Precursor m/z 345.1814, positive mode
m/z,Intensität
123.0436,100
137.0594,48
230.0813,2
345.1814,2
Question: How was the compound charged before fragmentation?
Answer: [M+H]+
Question: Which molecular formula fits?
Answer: C19H24N2O4
Question: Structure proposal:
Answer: CCCc1occc1C(=O)N1CCN(C(=O)c2cc(C)oc2C)CC1
Question: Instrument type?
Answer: Orbitrap ID-X
Question: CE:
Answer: NCE 20%
